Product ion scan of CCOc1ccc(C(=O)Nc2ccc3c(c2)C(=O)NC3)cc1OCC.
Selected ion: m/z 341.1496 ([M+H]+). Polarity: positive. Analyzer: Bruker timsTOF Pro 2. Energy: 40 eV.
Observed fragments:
+++ [> 30 %]: [137.024 165.055 [C9H9O3+] 193.087 [C11H13O3+]]
++ [5–30 %]: [93.034 109.029 111.045 132.045 [C8H6NO+] 147.056 [C8H7N2O+] 175.050 [C9H7N2O2+]]
+ [≤ 5 %]: [106.067 [C7H8N+] 119.061 [C7H7N2+] 121.065 [C8H9O+] 139.075 [C8H11O2+] 157.040 [C9H5N2O+]]
